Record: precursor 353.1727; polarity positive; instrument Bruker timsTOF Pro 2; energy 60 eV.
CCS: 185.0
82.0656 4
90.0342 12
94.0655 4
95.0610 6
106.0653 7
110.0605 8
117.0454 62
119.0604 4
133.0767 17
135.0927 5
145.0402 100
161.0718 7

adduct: [M+H]+
formula: C18H20N6O2
fragments: 145.0402 C8H5N2O+, 133.0767 C8H9N2+, 117.0454 C7H5N2+, 110.0605 C6H8NO+, 90.0342 C6H4N+
groups: amide; lactam; benzene ring; imidazole; pyrazole
smiles: CN1C(=O)CC(CNC(=O)c2cccc3[nH]cnc23)C1c1cnn(C)c1
